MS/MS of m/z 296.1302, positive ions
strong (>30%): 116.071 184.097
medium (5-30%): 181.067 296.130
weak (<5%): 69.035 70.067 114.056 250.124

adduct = [M+H]+
candidate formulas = C15H18FNO4 (+3.2 ppm), C11H23ClN3O2P (+4.3 ppm), C16H19F2NS (+7.8 ppm), C6H17F4N7S (+9.1 ppm); 26 CHNOPSFCl formulas within 10 ppm
formula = C15H18FNO4
fragments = 181.067 C10H10FO2+; 116.071 C5H10NO2+; 70.067 C4H8N+
diagnostic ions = 70.067 = pyrrolinium (proline/pyrrolidine immonium)
rdbe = 7
smiles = O=C(O)C1CCCN1C(=O)CCCOc1cccc(F)c1
name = 1-[4-(3-fluorophenoxy)butanoyl]pyrrolidine-2-carboxylic acid
instrument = Bruker timsTOF Pro 2
collision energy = 20 eV
ccs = 168.2
